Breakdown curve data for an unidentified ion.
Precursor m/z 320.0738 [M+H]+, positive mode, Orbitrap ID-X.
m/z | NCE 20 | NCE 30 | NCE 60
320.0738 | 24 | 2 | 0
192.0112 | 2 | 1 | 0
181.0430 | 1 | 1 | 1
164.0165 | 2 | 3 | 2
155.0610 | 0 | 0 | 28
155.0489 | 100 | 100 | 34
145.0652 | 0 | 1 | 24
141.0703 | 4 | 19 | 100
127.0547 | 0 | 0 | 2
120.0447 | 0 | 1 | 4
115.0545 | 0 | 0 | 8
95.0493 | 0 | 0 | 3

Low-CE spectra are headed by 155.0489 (C11H7O+); high-CE spectra are headed by 141.0703 (C11H9+).
Neutral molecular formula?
C19H13NO2S
Proposed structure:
O=C(CSc1nc2ccccc2o1)c1ccc2ccccc2c1
Name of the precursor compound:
2-[(Benzoxazole-2-ylthio)acetyl]naphthalene
